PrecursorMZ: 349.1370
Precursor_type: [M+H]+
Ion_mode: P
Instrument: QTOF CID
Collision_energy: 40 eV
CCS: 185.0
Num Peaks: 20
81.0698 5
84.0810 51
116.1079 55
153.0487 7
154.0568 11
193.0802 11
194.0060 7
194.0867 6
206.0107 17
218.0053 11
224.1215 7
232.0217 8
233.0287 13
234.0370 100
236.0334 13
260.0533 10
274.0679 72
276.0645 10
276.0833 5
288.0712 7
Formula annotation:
C13H24N4O3S2
Name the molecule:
2-[4-(2-methoxyethyl)-3,5-dimethylpiperazin-1-yl]-4-methyl-1,3-thiazole-5-sulfonamide
2D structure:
COCCN1C(C)CN(c2nc(C)c(S(N)(=O)=O)s2)CC1C
